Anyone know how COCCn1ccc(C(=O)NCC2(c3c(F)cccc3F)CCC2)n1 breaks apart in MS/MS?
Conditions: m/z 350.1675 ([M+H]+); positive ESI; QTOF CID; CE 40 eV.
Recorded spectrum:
strong (>30%): 127.0364 [C7H5F2+] 153.0667 [C7H9N2O2+]
medium (5-30%): 95.0246
CCS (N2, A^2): 180.5
